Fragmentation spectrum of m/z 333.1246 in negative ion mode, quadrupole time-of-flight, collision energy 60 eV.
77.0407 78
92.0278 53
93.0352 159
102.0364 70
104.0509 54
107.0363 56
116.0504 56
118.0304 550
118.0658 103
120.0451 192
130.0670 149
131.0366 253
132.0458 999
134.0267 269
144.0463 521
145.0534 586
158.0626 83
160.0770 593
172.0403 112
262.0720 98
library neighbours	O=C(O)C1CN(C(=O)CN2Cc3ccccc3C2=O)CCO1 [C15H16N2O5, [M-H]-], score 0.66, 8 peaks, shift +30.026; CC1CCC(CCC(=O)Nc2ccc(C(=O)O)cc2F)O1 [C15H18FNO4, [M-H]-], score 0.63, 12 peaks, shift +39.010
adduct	[M-H]-
candidate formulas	C20H18N2O3 (+0.4 ppm), C19H23ClO3 (-5.1 ppm), C20H21ClF2 (+5.7 ppm), C14H23ClN2O5 (+7.0 ppm); 65 CHNOPSFCl formulas within 10 ppm
formula	C20H18N2O3
precursor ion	C20H17N2O3-
fragments	160.0770 C10H10NO-; 145.0534 C9H7NO-; 132.0458 C8H6NO-
rdbe	13
smiles	O=C1Cc2ccc(CC(=O)N3CC4(CC4)Oc4ccccc43)cc2N1
